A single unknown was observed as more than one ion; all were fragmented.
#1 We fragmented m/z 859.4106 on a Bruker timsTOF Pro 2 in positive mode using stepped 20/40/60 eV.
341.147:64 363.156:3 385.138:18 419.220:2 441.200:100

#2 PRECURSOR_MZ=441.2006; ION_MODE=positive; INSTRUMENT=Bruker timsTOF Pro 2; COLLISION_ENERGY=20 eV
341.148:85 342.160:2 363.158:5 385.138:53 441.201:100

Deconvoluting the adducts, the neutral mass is 418.2107 from 859.4106 as [2M+Na]+; 418.2114 from 441.2006 as [M+Na]+.
Which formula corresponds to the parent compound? C22H30N2O6. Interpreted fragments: from the [M+Na]+ precursor, 385.138 C18H22N2NaO6+, 341.148 C17H22N2NaO4+. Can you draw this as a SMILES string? C1C(OCC(=O)N2CCCC2c2cccc3c2OCCO3)CN1C(=O)OC(C)(C)C. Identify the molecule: tert-butyl 3-{2-[2-(2,3-dihydro-1,4-benzodioxin-5-yl)pyrrolidin-1-yl]-2-oxoethoxy}azetidine-1-carboxylate.
